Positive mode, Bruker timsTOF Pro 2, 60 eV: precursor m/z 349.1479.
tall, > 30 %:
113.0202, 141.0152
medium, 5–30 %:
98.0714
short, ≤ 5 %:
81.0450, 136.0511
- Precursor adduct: [M+H]+
- Determine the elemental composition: C17H18F2N4O2
- Exam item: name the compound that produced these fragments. 1-(2,4-difluorobenzoyl)-N-(1-methyl-1H-pyrazol-3-yl)piperidine-4-carboxamide
- Connectivity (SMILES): Cn1ccc(NC(=O)C2CCN(C(=O)c3ccc(F)cc3F)CC2)n1
